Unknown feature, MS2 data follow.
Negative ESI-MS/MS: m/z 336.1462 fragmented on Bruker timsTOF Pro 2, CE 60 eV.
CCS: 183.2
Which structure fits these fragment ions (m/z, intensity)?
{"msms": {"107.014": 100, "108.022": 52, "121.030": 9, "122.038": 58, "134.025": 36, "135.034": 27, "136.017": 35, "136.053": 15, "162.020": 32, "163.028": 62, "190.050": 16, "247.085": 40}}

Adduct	[M-H]-
Formula	C17H23NO6
Smiles	CCOc1cc(C(=O)N(CC(=O)O)C2CCOCC2)ccc1OC
